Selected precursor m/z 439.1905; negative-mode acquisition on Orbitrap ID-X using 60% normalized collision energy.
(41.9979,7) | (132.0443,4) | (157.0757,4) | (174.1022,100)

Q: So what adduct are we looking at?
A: [M+Cl]-
Q: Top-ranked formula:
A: C24H28N4O2
Q: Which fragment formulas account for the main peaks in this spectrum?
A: 41.9979 CNO-
Q: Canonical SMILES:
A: CC(C)CC(C(=O)NCCCc1nc2ccccc2[nH]1)N1Cc2ccccc2C1=O
